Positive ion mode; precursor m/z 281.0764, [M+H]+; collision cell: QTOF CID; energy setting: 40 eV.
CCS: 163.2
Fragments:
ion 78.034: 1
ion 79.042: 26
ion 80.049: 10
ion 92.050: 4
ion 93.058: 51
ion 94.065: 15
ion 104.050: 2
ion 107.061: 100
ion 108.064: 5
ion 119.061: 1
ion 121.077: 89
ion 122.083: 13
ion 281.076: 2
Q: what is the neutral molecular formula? C13H13FN2O2S
Which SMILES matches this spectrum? CN(Cc1cccnc1)S(=O)(=O)c1ccc(F)cc1
